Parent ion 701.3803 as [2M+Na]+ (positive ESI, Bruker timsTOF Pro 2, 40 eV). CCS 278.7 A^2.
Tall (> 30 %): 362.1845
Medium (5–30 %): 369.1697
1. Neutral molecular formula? C20H25N3O2
2. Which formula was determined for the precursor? C40H50N6NaO4+
3. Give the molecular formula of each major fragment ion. 362.1845 C20H25N3NaO2+
